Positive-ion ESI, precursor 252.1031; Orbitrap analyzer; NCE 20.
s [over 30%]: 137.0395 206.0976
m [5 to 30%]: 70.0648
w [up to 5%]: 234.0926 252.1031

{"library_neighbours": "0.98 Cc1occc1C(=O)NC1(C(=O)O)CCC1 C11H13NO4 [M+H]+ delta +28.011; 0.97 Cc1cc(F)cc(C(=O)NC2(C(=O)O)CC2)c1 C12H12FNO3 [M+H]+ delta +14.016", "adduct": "[M+H]+", "candidate_formulas": "C13H14FNO3 (+0.2 ppm), C10H19Cl2N3 (+0.9 ppm), C6H14FN7OS (-2.5 ppm), C8H15ClFN5O (+3.6 ppm), C16H13NO2 (+4.8 ppm); 9 CHNOPSFCl formulas within 5 ppm", "formula": "C13H14FNO3", "groups": "carboxylic acid, amide, benzene ring, aryl fluoride", "smiles": "Cc1cc(F)cc(C(=O)NC2(C(=O)O)CCC2)c1"}
